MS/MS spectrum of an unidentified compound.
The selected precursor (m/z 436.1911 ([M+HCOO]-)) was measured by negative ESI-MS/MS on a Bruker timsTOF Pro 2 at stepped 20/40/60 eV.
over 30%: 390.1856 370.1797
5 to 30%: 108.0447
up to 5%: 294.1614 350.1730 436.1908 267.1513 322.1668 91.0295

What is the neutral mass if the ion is [M+HCOO]-? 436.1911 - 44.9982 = 391.1929 Da.
Accurate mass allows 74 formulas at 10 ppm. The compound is C18H23F2N7O (-0.8 ppm, 10 rings plus double bonds).
Major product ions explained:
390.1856 C18H22F2N7O-, loss of formic acid from the adduct (CH2O2)
370.1797 C18H21FN7O-, loss of CH3FO2
350.1730 C18H20N7O-, loss of CH4F2O2
108.0447 C6H6NO-, loss of C13H18F2N6O2
Fragment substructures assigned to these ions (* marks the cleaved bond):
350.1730 *C1(*)CC(C)(C(=O)NCC23CCCC2CN(c2ccc4nnnn4n2)C3)C1
The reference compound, C1CCC2(CNC(=O)C3(C)CC(F)(F)C3)CN(c3ccc4nnnn4n3)CC12, has the formula C18H23F2N7O.
